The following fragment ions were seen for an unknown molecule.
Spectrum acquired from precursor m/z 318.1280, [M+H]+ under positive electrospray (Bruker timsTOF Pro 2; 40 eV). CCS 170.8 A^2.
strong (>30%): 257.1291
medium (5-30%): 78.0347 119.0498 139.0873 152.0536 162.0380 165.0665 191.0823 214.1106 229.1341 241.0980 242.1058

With [M+H]+ as the ion type, we get M = 318.1280 - 1.0073 = 317.1207.
Considering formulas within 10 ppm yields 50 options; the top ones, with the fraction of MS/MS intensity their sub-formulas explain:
C16H19N3O2S +2.9 ppm, 100%
C11H20ClN7S +5.6 ppm, 88%
C9H16FN9OS +7.8 ppm, 100%
Equal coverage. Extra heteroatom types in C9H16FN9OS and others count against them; C16H19N3O2S stands (+2.9 ppm, RDBE 9).
With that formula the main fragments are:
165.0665 C8H9N2O2+, loss of C8H11NS
162.0380 C9H8NS+, loss of C7H12N2O2
152.0536 C8H10NS+, loss of C8H10N2O2
139.0873 C7H11N2O+, loss of C9H9NOS
78.0347 C5H4N+, loss of C11H16N2O2S
The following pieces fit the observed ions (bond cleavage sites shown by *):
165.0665 *C(=O)N(C)c1ncccc1OC
152.0536 *c1scnc1C1CCCC1
139.0873 *N(C)c1ncccc1OC
78.0347 *c1cccnc1*
Taken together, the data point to 4-cyclopentyl-N-(3-methoxypyridin-2-yl)-N-methyl-1,3-thiazole-5-carboxamide (C16H19N3O2S; COc1cccnc1N(C)C(=O)c1scnc1C1CCCC1).
